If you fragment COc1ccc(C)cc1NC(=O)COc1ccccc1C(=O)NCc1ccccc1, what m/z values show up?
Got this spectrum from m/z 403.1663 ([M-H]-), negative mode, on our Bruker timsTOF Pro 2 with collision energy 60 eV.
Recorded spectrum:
- 93.035;100.0 = C6H5O-
- 121.030;7.7 = C7H5O2-
- 196.077;5.0 = C13H10NO-
- 197.085;6.4 = C13H11NO-
- 208.077;7.3 = C14H10NO-
- 226.088;35.4 = C14H12NO2-
